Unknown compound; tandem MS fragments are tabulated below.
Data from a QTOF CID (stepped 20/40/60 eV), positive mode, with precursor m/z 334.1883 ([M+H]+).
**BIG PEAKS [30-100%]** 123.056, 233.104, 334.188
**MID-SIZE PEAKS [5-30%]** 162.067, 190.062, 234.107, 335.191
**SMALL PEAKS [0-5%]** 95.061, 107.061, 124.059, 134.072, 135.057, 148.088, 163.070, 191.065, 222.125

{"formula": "C16H23N5O3", "rdbe": "8", "groups": "amide, methoxy, tertiary amine, pyrrolidine, pyrazole", "smiles": "COC1CCN(Cc2cn(C)nc2C(=O)N(C)Cc2ccon2)C1", "name": "4-[(3-methoxypyrrolidin-1-yl)methyl]-N,1-dimethyl-N-[(1,2-oxazol-3-yl)methyl]-1H-pyrazole-3-carboxamide"}
